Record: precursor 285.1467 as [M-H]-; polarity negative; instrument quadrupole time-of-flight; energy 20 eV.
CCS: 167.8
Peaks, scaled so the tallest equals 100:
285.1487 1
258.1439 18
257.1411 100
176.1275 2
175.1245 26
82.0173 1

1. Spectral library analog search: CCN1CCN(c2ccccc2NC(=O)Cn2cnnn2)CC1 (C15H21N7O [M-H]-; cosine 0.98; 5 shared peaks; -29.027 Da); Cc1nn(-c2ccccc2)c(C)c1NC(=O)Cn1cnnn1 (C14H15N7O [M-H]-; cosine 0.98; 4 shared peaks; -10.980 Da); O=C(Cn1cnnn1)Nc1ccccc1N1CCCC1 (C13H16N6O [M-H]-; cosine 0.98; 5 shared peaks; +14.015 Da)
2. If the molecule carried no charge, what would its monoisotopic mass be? 286.1542
3. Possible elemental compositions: C14H18N6O (-0.8 ppm), C14H26N2S2 (+0.8 ppm), C16H27ClS (+6.2 ppm), C12H23N4O2P (-6.6 ppm), C14H23FN2OS (+8.6 ppm); 17 CHNOPSFCl formulas within 10 ppm
4. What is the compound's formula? C14H18N6O
5. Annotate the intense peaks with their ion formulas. 175.1245 C11H15N2-
6. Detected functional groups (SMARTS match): amide; aniline nitrogen; benzene ring; piperidine
7. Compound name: N-[2-(piperidin-1-yl)phenyl]-2-(1H-1,2,3,4-tetrazol-1-yl)acetamide
8. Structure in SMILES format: c1(NC(=O)Cn2cnnn2)ccccc1N1CCCCC1
